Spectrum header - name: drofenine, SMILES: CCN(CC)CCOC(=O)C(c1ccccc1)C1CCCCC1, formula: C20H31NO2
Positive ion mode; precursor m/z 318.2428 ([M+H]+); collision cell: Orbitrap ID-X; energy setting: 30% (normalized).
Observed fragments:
Low	72.081 [C4H10N+]; 117.070 [C9H9+]
Mid	81.070 [C6H9+]; 95.086 [C7H11+]; 105.070 [C8H9+]; 118.123 [C6H16NO+]; 318.243 [C20H32NO2+]
High	91.054 [C7H7+]; 100.112 [C6H14N+]; 163.076 [C10H11O2+]; 173.133 [C13H17+]; 245.154 [C16H21O2+]
